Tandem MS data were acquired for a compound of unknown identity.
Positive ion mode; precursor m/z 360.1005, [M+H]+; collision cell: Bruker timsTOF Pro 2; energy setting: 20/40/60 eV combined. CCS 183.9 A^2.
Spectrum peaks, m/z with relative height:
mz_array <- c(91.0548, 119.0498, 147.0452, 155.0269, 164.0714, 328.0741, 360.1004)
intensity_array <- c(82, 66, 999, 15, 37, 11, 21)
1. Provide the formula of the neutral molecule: C19H18ClNO4
2. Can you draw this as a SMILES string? COC(=O)CC(NC(=O)c1ccc2c(c1)CCO2)c1ccccc1Cl
